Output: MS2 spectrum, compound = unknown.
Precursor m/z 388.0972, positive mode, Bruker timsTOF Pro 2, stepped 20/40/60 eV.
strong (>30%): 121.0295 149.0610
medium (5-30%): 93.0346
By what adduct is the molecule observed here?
[M+H]+
Based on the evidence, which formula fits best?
C18H17N3O5S
SMILES:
CCOc1ccccc1C(=O)Oc1cc(N)n(S(=O)(=O)c2ccccc2)n1
Proper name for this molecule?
5-amino-1-(benzenesulfonyl)-1H-pyrazol-3-yl 2-ethoxybenzoate
